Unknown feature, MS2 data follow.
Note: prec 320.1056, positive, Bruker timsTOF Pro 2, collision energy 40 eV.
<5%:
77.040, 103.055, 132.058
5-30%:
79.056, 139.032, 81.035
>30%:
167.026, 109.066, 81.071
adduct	[M+H]+
formula	C17H18ClNO3
smiles	c1ccc(CC(C)NC(=O)Cc2cc(Cl)cc3c2OCC3)o1
